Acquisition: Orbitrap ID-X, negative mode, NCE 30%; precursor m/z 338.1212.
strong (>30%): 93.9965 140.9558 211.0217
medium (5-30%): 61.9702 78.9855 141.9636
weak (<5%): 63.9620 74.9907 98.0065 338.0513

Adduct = [M-H]-
Formula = C12H25N3O4S2
Fragments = 211.0217 C5H11N2O3S2-; 141.9636 CH4NO3S2-; 140.9558 CH3NO3S2-; 78.9855 CH3O2S-; 61.9702 NOS-
Smiles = N(S(C)(=O)=O)=S1(=O)CCN(C(=O)NCC(C)(C)CC)CC1
